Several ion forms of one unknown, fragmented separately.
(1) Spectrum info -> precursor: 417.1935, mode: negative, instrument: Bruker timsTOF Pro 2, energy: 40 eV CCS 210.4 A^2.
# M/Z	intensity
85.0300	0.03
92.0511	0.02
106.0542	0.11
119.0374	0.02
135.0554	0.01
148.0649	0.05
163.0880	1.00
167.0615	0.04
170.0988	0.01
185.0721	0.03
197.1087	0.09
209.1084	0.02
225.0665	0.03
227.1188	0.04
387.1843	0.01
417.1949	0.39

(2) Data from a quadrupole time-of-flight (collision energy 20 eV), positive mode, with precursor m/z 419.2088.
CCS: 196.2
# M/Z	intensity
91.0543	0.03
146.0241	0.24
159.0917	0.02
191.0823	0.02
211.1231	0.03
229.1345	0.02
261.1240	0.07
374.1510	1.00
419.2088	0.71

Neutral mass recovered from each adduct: 418.2008 from 417.1935 as [M-H]-; 418.2015 from 419.2088 as [M+H]+.
formula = C24H26N4O3
fragments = from the [M-H]- precursor, 197.1087 C13H13N2-, 167.0615 C11H7N2-, 163.0880 C9H11N2O-, 148.0649 C8H8N2O-, 106.0542 C6H6N2-
smiles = CN(C)C(=O)c1ccc(NC(=O)C2CCOC2c2cnn(Cc3ccccc3)c2)cc1
